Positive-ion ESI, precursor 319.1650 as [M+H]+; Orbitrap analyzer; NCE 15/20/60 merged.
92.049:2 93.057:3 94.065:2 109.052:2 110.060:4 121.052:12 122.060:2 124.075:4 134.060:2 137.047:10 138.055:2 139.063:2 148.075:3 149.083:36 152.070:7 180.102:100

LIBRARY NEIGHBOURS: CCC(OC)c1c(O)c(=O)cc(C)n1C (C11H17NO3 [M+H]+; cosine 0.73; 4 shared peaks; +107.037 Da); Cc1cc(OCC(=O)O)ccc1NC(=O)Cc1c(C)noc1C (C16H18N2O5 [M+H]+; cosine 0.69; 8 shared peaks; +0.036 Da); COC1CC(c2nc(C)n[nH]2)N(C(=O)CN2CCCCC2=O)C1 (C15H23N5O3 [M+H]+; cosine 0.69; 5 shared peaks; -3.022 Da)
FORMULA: C17H22N2O4
FRAGMENTS: 180.102 C10H14NO2+; 149.083 C9H11NO+; 121.052 C7H7NO+
NAME: 4-[3-(4-amino-2-methoxyphenoxy)propoxy]-3-methoxyaniline
SMILES: COc1cc(N)ccc1OCCCOc1ccc(N)cc1OC
